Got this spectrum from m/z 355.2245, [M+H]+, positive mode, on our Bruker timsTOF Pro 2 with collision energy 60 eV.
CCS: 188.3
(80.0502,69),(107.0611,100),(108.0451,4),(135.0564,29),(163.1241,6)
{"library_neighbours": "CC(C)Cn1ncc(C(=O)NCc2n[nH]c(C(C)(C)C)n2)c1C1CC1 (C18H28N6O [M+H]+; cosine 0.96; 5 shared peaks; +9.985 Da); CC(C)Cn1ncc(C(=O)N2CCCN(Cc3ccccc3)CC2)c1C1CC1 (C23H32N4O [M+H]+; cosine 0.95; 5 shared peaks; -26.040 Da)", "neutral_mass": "354.2168", "candidate_formulas": "C19H26N6O (+1.2 ppm), C13H28F2N6O3 (-5.3 ppm), C15H32ClFN4O2 (-7.2 ppm), C13H31ClN6O3 (+7.4 ppm), C20H31FO4 (-9.6 ppm); 36 CHNOPSFCl formulas within 10 ppm", "formula": "C19H26N6O", "fragments": "163.1241 C10H15N2+; 135.0564 C7H7N2O+; 107.0611 C6H7N2+; 80.0502 C5H6N+", "smiles": "CC(C)Cn1ncc(C(=O)N2CCN(c3cccnn3)CC2)c1C1CC1"}
